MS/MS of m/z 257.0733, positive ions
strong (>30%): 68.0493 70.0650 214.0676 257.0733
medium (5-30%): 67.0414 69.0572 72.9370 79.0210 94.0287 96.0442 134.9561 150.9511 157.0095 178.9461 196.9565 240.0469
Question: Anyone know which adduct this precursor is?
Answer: [M+H]+
Question: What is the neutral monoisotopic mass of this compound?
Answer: 256.0659
Question: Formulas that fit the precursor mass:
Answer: C11H10F2N2O3 (+0.3 ppm), C9H12F4N2S (+1.1 ppm), C7H9FN8S (+2.1 ppm), C8H17ClN2O3S (+4.6 ppm), C14H9FN2O2 (+4.8 ppm); 14 CHNOPSFCl formulas within 5 ppm
Question: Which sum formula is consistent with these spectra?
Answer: C11H10F2N2O3
Question: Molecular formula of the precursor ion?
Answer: C11H11F2N2O3+
Question: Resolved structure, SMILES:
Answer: NC(=O)N1CC2Oc3c(F)ccc(F)c3OC2C1
Question: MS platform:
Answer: Orbitrap ID-X, MSn scans merged into one pseudo-MS2
Question: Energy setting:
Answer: merged NCE 20/30/40/60
